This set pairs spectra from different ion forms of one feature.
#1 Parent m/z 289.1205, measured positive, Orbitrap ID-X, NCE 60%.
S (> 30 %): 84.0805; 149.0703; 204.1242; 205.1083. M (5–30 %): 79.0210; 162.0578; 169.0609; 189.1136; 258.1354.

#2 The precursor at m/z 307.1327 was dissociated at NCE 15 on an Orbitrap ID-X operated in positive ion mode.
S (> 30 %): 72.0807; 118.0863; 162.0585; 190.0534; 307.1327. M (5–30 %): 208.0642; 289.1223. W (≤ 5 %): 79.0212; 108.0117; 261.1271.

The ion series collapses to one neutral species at 306.1238 from 289.1205 as [M+H-H2O]+, 306.1254 from 307.1327 as [M+H]+.
Formula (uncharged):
C12H22N2O5S
Peak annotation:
from the [M+H-H2O]+ precursor, 162.0578 C6H12NO2S+; 149.0703 C8H9N2O+; 84.0805 C5H10N+
Compound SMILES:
O=S(C)(=O)N1CCC(C(=O)N(CCC)CC(=O)O)CC1
